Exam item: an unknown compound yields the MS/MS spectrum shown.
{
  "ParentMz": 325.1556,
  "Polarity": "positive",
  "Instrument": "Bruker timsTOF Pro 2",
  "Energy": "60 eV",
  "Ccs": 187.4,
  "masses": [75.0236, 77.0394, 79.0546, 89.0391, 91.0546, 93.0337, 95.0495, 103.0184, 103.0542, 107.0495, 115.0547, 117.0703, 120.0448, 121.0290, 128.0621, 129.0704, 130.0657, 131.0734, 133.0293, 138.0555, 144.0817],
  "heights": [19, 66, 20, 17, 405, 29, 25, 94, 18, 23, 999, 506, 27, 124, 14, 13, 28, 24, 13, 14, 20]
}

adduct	[M+H]+
formula	C19H20N2O3
rdbe	11
smiles	CN(C(=O)COc1ccc(C(N)=O)cc1)C1Cc2ccccc2C1
